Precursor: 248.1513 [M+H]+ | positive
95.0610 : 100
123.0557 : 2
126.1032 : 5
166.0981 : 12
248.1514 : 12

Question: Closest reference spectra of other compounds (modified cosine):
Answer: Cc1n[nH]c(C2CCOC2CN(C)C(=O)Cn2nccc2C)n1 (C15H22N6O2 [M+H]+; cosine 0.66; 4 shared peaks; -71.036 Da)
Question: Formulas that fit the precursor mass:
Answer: C9H18FN5O2 (-1.7 ppm), C12H17N5O (+2.9 ppm), C10H22N3O2P (-3.8 ppm), C11H22ClN3O (-4.5 ppm), C11H21NO5 (+8.3 ppm); 7 CHNOPSFCl formulas within 10 ppm
Question: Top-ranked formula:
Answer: C12H17N5O
Question: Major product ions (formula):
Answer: 166.0981 C8H12N3O+; 126.1032 C6H12N3+; 95.0610 C5H7N2+
Question: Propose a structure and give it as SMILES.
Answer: Cc1cnn(CC(=O)N(C)Cc2nccn2C)c1
Question: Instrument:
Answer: Bruker timsTOF Pro 2
Question: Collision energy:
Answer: 20/40/60 eV combined
